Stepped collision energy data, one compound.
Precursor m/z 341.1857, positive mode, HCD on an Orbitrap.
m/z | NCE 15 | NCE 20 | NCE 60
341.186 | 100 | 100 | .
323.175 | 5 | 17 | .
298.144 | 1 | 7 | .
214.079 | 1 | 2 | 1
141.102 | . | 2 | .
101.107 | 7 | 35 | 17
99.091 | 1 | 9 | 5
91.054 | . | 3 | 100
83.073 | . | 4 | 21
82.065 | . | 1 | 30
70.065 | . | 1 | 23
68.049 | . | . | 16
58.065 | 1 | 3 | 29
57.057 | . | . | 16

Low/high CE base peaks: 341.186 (C20H25N2O3+) / 91.054 (C7H7+).
Adduct:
[M+H]+
Q: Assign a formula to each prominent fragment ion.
323.175 C20H23N2O2+; 101.107 C5H13N2+; 91.054 C7H7+; 83.073 C5H9N+; 82.065 C5H8N+; 70.065 C4H8N+; 68.049 C4H6N+; 58.065 C3H8N+
Molecular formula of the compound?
C20H24N2O3
Tentative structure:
O=C(COc1ccc(OCc2ccccc2)cc1)N1CCCNCC1
